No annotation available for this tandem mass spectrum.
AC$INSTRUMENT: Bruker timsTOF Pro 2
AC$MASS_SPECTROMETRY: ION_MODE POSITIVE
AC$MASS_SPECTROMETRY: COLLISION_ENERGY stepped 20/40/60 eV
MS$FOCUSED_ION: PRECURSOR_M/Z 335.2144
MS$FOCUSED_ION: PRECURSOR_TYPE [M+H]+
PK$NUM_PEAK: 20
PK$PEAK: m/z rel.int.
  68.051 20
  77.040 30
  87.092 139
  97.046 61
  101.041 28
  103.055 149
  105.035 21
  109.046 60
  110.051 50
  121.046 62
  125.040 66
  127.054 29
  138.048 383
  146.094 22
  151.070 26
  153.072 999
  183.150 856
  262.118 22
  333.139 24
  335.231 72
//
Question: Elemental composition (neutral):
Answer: C19H27FN2O2
Question: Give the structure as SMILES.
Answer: C1CN(C(=O)C2CCCC2)CC1NC(C)c1ccc(F)c(OC)c1
